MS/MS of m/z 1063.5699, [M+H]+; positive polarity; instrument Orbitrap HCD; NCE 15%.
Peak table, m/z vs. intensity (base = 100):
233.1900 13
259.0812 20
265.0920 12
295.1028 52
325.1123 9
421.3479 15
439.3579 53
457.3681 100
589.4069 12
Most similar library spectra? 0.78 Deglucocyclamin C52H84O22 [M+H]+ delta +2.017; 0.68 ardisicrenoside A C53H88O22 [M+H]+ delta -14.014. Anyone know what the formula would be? C52H86O22. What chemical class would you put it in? Prenol lipids / Triterpenoids. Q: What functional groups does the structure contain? alcohol, glycoside. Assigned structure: CC1(C)CCC23COC4(CCC5C6(C)CCC(OC7OCC(OC8OC(CO)C(O)C(O)C8OC8OCC(O)C(O)C8O)C(O)C7OC7OC(CO)C(O)C(O)C7O)C(C)(CO)C6CCC5(C)C4(C)CC2O)C3C1. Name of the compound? desglucoanagalloside B. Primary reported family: Primulaceae.
